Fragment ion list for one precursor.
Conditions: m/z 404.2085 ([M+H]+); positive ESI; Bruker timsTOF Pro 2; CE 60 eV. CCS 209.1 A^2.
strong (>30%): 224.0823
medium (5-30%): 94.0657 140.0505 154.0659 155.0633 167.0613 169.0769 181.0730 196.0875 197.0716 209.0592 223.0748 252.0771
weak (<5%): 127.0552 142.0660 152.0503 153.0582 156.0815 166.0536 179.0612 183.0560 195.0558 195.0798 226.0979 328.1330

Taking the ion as [M+H]+, the neutral mass is 404.2085 - 1.0073 = 403.2012 Da.
Formula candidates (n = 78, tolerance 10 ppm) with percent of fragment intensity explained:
C23H25N5O2 +1.0 ppm, 98%
C20H26FN5O3 -1.8 ppm, 97%
C18H26ClN9 +3.1 ppm, 94%
C21H30N3O3P -3.1 ppm, 93%
Parsimony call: C23H25N5O2 (+1.0 ppm, RDBE 14) beats C20H26FN5O3, which covers the fragments equally but needs more heteroatom kinds.
Working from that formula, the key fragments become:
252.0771 C14H10N3O2+, loss of C9H16N2
226.0979 C13H12N3O+, loss of C10H14N2O
224.0823 C13H10N3O+, loss of C10H16N2O
196.0875 C12H10N3+, loss of C11H16N2O2
154.0659 C11H8N+, loss of C12H18N4O2
140.0505 C10H6N+, loss of C13H20N4O2
94.0657 C6H8N+, loss of C17H18N4O2
Give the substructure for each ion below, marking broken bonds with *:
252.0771 *C(=O)c1cccc(-c2cnc3[nH]c(=O)n(C)c3c2)c1
226.0979 *c1cccc(-c2cnc3[nH]c(=O)n(C)c3c2)c1
224.0823 *c1cccc(-c2cnc3[nH]c(=O)n(C)c3c2)c1
94.0657 *Cc1cccn1C
The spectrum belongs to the C23H25N5O2 compound CC(CCc1cccn1C)NC(=O)c1cccc(-c2cnc3[nH]c(=O)n(C)c3c2)c1.
